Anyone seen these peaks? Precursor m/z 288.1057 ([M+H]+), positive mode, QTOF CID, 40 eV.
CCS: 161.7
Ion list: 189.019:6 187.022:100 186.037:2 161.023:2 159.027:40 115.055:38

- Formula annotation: C16H17NO2S
- Detected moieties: amide; benzene ring; thiophene
- Enter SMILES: O=C(NC1CCCOC1)c1cscc1-c1ccccc1
